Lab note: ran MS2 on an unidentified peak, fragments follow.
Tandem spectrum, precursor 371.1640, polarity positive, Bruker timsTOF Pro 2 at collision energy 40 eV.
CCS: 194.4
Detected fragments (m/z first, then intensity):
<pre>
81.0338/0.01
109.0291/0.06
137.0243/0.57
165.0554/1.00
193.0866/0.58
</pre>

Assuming [M+H]+, subtracting the adduct gives 371.1640 - 1.0073 = 370.1567 Da for the neutral.
Formula: C17H26N2O5S, +1.3 ppm, RDBE 6 (one of 84 candidates at 10 ppm).
Main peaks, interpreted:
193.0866 C11H13O3+, loss of C6H14N2O2S
165.0554 C9H9O3+, loss of C8H18N2O2S
The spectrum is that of N-[1-(2,5-diethoxybenzoyl)piperidin-4-yl]methanesulfonamide, C17H26N2O5S, SMILES CCOc1ccc(OCC)c(C(=O)N2CCC(NS(C)(=O)=O)CC2)c1.
